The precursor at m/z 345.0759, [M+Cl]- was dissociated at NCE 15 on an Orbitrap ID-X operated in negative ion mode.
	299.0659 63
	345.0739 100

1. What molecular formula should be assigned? C16H14N4O3
2. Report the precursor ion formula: C16H14ClN4O3-
